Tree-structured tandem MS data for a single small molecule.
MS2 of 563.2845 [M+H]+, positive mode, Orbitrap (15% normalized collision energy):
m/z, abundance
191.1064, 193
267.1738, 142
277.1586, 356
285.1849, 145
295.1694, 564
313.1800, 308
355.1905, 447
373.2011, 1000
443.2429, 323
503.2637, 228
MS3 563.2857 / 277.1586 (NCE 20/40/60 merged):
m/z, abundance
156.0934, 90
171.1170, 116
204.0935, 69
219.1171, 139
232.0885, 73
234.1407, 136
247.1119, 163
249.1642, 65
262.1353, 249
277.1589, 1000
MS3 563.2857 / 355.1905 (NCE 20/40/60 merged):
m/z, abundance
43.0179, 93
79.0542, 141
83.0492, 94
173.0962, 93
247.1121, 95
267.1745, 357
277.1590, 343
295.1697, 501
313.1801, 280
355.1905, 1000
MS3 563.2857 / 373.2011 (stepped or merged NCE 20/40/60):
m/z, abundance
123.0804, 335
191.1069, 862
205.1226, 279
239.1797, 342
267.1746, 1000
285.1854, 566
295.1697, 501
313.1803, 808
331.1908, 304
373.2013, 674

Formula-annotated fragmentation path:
C30H43O10+, minus C8H16O6 gives C22H27O4+
C30H43O10+, minus C8H14O5 gives C22H29O5+
What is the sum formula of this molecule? C30H42O10
Any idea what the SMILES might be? CCCC(=O)OC1C(C)CC2(OC(C)=O)C(=O)C3(C)C4CC(C)(C)C(OC(C)=O)C4C(=O)C3(C)C(OC(C)=O)C12
